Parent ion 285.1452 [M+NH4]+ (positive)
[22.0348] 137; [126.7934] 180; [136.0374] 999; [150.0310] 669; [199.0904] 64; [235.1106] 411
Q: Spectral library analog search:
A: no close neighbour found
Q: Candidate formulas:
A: C13H17NO5 (+2.6 ppm), C11H22FNOS2 (-4.9 ppm), C12H18N3O2P (-8.6 ppm), C13H18ClN3O (-9.2 ppm); 15 CHNOPSFCl formulas within 10 ppm
Q: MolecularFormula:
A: C13H17NO5
Q: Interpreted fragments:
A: 136.0374 C7H6NO2+
Q: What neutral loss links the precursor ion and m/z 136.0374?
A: C6H15NO3
Q: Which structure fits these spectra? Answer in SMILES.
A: COCC(=O)Nc1cc(C(=O)O)ccc1OC(C)C
Q: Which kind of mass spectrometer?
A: Bruker timsTOF Pro 2
Q: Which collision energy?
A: stepped 20/40 eV
Q: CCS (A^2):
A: 245.6
